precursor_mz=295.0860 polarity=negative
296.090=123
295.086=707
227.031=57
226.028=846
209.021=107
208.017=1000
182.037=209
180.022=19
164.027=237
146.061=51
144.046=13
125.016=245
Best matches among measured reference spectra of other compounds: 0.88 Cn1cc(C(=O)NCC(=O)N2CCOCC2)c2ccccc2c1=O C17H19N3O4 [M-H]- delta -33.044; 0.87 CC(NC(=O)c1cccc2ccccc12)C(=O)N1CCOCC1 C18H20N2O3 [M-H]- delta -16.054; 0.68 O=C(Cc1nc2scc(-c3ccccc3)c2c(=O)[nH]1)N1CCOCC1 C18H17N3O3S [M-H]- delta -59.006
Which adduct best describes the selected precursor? [M-H]-
Write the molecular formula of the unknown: C14H17ClN2O3
Can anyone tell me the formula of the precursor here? C14H16ClN2O3-
Detected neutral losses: C4H9NO (morpholine) to 208.017
Predicted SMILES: O=C(NCC(=O)N1CCOCC1)c1ccc(Cl)c(C)c1
What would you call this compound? 4-chloro-3-methyl-N-[2-(morpholin-4-yl)-2-oxoethyl]benzamide
MS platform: Bruker timsTOF Pro 2
Collision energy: 20/40/60 eV combined
Collision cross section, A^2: 170.8
